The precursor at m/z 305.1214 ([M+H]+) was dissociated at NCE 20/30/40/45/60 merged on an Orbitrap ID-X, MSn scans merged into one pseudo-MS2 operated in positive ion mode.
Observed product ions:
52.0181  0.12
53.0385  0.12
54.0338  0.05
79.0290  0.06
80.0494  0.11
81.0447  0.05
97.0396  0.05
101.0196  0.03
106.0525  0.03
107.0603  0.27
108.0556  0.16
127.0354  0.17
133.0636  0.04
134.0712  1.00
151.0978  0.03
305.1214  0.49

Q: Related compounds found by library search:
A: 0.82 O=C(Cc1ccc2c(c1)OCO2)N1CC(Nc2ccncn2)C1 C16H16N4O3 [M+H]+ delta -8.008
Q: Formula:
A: C15H14F2N4O
Q: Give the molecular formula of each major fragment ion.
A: 134.0712 C7H8N3+, 127.0354 C7H5F2+, 108.0556 C5H6N3+, 107.0603 C6H7N2+, 81.0447 C4H5N2+, 80.0494 C5H6N+, 79.0290 C4H3N2+, 52.0181 C3H2N+
Q: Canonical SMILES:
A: O=C(Cc1ccc(F)cc1F)NC1CN(c2cnccn2)C1
